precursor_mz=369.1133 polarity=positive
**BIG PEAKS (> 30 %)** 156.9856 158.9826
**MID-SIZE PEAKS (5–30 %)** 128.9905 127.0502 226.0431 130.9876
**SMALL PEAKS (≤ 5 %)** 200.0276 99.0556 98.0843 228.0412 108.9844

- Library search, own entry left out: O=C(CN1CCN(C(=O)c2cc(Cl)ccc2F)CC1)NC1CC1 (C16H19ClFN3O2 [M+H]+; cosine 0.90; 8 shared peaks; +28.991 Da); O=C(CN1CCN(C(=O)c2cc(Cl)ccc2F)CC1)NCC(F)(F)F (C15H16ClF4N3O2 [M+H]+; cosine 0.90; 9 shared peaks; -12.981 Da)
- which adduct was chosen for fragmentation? [M+H]+
- Computed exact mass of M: 368.1051
- Possible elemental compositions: C16H18ClFN4O3 (+2.4 ppm), C16H21ClN4O2S (-3.7 ppm), C13H22Cl2F4N2O (+4.1 ppm), C16H23F3O2S2 (-8.5 ppm), C14H17ClF4N4O (+9.0 ppm); 140 CHNOPSFCl formulas within 10 ppm
- Molecular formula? C16H18ClFN4O3
- What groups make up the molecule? amide, imide, tertiary amine, urea, benzene ring, piperazine, aryl fluoride
- What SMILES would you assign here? O=C(c1cc(Cl)ccc1F)N1CCN(CC(=O)N2CCNC2=O)CC1
- State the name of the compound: 1-{2-[4-(5-chloro-2-fluorobenzoyl)piperazin-1-yl]acetyl}imidazolidin-2-one
- MS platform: Bruker timsTOF Pro 2
- Energy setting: 60 eV
- Collision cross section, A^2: 190.6
